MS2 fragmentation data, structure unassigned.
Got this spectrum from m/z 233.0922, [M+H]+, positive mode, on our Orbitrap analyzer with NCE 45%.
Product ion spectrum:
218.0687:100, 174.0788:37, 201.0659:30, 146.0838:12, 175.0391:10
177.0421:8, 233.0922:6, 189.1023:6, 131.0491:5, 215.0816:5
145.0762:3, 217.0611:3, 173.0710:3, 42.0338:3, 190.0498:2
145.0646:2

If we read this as [M+H]+, the neutral should be 233.0922 - 1.0073 = 232.0849 Da.
Tolerance 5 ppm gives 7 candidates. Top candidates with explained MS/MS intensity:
C12H12N2O3 +0.6 ppm, 100%
C10H14F2N2S +1.5 ppm, 61%
C7H15F3N2OS -3.4 ppm, 1%
C7H13ClN6O +4.3 ppm, 1%
C9H13FN2O4 -4.4 ppm, 1%
Only C12H12N2O3 explains m/z 174.0788, assigning it to C10H10N2O+; C10H14F2N2S does not.
Fragment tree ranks C12H12N2O3 first (+0.6 ppm, RDBE 8).
The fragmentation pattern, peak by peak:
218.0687 C11H10N2O3+, loss of a methyl radical (CH3)
201.0659 C11H9N2O2+, loss of methanol (CH4O)
189.1023 C11H13N2O+, loss of carbon dioxide (CO2)
174.0788 C10H10N2O+, loss of C2H3O2
146.0838 C9H10N2+, loss of C3H3O3
It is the C12H12N2O3 compound drawn as c1(-c2cc(C(=O)O)ccc2OC)ccn(C)n1.
